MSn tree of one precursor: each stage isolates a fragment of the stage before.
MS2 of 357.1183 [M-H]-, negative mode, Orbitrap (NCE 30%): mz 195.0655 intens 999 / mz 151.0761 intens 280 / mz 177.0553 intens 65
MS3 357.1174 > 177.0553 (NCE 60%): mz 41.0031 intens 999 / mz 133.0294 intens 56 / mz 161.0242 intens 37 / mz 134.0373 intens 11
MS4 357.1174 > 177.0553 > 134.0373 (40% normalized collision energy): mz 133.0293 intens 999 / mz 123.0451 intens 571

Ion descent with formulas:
C16H21O9- -(C6H12O6)-> C10H9O3- -(C2H3O)-> C8H6O2-
formula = C16H22O9
class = Carbohydrates and carbohydrate conjugates
smiles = COc1ccc(CCC(=O)O)c(OC2OC(CO)C(O)C(O)C2O)c1
